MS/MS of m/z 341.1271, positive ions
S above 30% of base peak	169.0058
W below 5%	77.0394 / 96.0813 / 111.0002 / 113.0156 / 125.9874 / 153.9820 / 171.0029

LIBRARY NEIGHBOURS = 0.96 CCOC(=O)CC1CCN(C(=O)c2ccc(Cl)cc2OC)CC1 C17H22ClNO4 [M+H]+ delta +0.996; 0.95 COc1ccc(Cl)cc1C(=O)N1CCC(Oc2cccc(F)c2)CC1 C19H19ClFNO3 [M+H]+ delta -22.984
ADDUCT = [M+H]+
NEUTRAL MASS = 340.1190
CANDIDATE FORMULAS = C14H20N4O4S (-2.1 ppm), C16H21ClN2O4 (+2.5 ppm), C13H22ClF5O2 (-8.9 ppm), C14H20ClF3N2O2 (+9.7 ppm); 71 CHNOPSFCl formulas within 10 ppm
FORMULA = C16H21ClN2O4
SMILES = c1cc(OC)c(C(=O)N2CCCC(O)(CC(=O)NC)C2)cc1Cl
INSTRUMENT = Bruker timsTOF Pro 2
COLLISION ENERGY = 40 eV
CCS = 177.8
